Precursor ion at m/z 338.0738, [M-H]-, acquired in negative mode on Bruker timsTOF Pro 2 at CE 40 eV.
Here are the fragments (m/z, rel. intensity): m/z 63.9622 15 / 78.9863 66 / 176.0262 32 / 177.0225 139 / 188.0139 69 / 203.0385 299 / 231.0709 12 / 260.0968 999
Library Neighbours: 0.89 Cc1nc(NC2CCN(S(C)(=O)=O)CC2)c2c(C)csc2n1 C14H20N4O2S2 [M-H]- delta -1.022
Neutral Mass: 339.0808
Candidate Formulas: C15H18ClN3O2S (+0.7 ppm), C18H11F2N3O2 (-2.5 ppm), C13H23ClNO3PS (-4.1 ppm), C11H11F2N9S (-4.5 ppm); 91 CHNOPSFCl formulas within 10 ppm
Formula: C15H18ClN3O2S
Fragments: 260.0968 C14H15ClN3-; 203.0385 C11H8ClN2-; 177.0225 C9H6ClN2-; 78.9863 CH3O2S-
Groups: sulfonamide, benzene ring, pyridine, piperidine, aryl chloride
Name: 6-chloro-N-(1-methanesulfonylpiperidin-4-yl)quinolin-4-amine
Smiles: CS(=O)(=O)N1CCC(Nc2ccnc3ccc(Cl)cc23)CC1
